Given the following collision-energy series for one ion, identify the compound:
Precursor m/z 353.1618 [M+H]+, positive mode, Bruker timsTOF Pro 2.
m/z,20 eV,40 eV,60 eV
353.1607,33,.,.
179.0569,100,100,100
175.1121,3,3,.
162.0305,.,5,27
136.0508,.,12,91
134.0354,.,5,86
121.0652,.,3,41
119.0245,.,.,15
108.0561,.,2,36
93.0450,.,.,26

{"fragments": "179.0569 C7H7N4O2+, 162.0305 C7H4N3O2+, 136.0508 C6H6N3O+, 134.0354 C6H4N3O+, 121.0652 C8H9O+, 119.0245 C6H3N2O+, 108.0561 C5H6N3+", "formula": "C19H20N4O3", "smiles": "COc1ccc(C2(NC(=O)c3cnc4[nH]c(=O)[nH]c4c3)CCCC2)cc1"}
